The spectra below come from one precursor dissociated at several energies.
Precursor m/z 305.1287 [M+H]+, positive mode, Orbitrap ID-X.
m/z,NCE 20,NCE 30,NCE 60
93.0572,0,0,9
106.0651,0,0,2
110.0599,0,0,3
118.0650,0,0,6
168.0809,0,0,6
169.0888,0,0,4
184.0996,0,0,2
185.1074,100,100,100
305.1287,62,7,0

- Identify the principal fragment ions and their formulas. 185.1074 C12H13N2+
- So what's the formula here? C19H16N2O2
- Putative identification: 2-hydroxy-N-[4-(pyridin-4-ylmethyl)phenyl]benzamide
- Enter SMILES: O=C(Nc1ccc(Cc2ccncc2)cc1)c1ccccc1O
